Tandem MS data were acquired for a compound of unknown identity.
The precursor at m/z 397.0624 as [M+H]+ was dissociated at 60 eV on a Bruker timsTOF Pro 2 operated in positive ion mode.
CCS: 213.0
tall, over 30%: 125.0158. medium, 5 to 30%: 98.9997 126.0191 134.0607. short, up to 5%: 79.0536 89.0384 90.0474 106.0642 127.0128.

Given [M+H]+, one obtains M = 397.0624 - 1.0073 = 396.0551 Da.
Accurate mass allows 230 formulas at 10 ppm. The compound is C17H17ClN2O5S (+1.1 ppm, 10 rings plus double bonds).
Here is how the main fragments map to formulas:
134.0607 C8H8NO+, loss of C9H10ClNO4S
125.0158 C7H6Cl+, loss of C10H12N2O5S; chlorobenzyl
89.0384 C7H5+, loss of C10H13ClN2O5S
Substructures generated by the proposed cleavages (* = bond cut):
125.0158 *Cc1ccc(Cl)cc1
89.0384 *Cc1ccc(*)cc1
Verdict: CNS(=O)(=O)c1ccc(C(=O)N(CC(=O)O)Cc2ccc(Cl)cc2)cc1 (formula C17H17ClN2O5S).
